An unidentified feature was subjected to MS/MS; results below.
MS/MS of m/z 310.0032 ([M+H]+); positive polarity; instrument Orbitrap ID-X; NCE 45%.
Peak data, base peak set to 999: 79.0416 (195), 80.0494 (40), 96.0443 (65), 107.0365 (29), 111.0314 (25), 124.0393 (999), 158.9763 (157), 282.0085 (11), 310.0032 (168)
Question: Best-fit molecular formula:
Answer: C14H9Cl2NO3
Question: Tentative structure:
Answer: C(OC(=O)c1ccncc1)C(=O)c1ccc(Cl)c(Cl)c1
